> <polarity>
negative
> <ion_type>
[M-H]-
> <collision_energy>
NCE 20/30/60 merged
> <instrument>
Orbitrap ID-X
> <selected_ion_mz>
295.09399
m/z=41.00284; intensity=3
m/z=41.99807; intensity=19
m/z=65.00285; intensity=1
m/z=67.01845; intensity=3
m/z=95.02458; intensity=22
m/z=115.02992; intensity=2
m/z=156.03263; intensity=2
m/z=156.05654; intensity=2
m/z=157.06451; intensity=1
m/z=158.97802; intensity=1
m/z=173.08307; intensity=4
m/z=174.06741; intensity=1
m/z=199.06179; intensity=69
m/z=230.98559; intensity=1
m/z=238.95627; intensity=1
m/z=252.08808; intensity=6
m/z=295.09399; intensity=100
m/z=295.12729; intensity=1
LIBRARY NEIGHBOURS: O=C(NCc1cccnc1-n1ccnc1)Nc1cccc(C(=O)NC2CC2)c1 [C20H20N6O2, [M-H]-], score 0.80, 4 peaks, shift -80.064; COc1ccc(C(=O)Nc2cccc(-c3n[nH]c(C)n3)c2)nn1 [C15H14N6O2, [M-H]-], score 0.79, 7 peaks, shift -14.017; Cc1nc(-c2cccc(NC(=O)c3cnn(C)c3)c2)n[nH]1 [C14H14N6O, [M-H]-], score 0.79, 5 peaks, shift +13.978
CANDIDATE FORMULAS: C13H16N2O6 (+1.5 ppm), C14H12N6O2 (-3.1 ppm), C7H17F4N4O2P (-4.3 ppm); 22 CHNOPSFCl formulas within 5 ppm
FORMULA: C14H12N6O2
SMILES: Cc1nc(-c2cccc(NC(=O)c3ccc(=O)[nH]n3)c2)n[nH]1
NAME: N-[3-(5-methyl-1H-1,2,4-triazol-3-yl)phenyl]-6-oxo-1,6-dihydropyridazine-3-carboxamide
